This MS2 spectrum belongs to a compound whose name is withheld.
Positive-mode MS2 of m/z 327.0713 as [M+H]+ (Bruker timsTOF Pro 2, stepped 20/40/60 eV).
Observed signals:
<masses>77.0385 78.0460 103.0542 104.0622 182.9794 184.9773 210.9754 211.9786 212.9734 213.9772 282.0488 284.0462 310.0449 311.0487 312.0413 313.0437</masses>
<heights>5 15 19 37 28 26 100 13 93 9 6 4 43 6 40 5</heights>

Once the [M+H]+ adduct is accounted for, M = 327.0713 - 1.0073 = 326.0640 Da.
Allowing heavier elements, C14H19BrN2O2 fits at +3.2 ppm (RDBE 6).
Product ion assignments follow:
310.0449 C14H17BrNO2+, loss of ammonia (H3N)
282.0488 C13H17BrNO+, loss of formamide (or NH3 + CO) (CH3NO)
210.9754 C9H8BrO+, loss of C5H12N2O
182.9794 C8H8Br+, loss of C6H12N2O2
104.0622 C8H8+, loss of C6H12BrN2O2
103.0542 C8H7+, loss of C6H13BrN2O2
77.0385 C6H5+, loss of C8H15BrN2O2; phenyl
Structural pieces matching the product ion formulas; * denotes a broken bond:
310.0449 *C(=O)C(C)(C)CNC(=O)c1cc(C)c(Br)cc1C
282.0488 *C(C)(C)CNC(=O)c1cc(C)c(Br)cc1C
210.9754 *C(=O)c1cc(C)c(Br)cc1C
182.9794 *c1cc(C)c(Br)cc1C
We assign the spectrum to 3-[(4-bromo-2,5-dimethylphenyl)formamido]-2,2-dimethylpropanamide, formula C14H19BrN2O2, SMILES O=C(NCC(C)(C)C(N)=O)c1cc(C)c(Br)cc1C.
